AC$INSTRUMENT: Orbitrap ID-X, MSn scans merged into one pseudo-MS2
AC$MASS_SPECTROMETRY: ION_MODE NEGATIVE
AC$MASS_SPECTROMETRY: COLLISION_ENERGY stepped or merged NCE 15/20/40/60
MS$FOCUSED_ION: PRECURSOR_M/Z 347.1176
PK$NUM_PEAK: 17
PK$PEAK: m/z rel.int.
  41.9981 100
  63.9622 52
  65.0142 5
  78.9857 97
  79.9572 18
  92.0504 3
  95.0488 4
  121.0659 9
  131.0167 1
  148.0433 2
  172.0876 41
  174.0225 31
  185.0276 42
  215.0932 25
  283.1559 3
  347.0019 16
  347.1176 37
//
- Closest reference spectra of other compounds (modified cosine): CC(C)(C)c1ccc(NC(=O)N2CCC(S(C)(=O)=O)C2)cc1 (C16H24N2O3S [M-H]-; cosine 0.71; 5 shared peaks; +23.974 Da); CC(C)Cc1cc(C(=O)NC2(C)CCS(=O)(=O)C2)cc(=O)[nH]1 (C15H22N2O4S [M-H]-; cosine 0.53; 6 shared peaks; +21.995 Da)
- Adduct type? [M-H]-
- Composition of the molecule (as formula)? C16H20N4O3S
- Assigned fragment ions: 174.0225 C6H8NO3S-; 172.0876 C10H10N3-; 78.9857 CH3O2S-; 63.9622 O2S-; 41.9981 CNO-
- Which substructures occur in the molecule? sulfone; urea; benzene ring; pyrazole
- Assigned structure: Cc1cc(NC(=O)NC2(C)CCS(=O)(=O)C2)nn1-c1ccccc1
